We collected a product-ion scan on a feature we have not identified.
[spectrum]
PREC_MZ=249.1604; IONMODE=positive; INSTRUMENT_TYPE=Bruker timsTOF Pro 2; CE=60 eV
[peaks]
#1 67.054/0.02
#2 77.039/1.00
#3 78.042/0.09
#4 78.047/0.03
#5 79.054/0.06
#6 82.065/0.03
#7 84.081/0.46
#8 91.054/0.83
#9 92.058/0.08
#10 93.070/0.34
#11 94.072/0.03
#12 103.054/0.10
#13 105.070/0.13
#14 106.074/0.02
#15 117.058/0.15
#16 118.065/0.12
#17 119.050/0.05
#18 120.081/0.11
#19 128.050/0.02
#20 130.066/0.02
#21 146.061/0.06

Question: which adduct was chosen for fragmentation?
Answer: [M+H]+
Question: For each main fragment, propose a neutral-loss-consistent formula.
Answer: 117.058 C8H7N+; 93.070 C7H9+; 91.054 C7H7+; 84.081 C5H10N+; 77.039 C6H5+
Question: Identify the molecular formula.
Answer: C14H20N2O2
Question: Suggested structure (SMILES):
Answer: O=C(NCc1ccccc1CO)C1CCCNC1
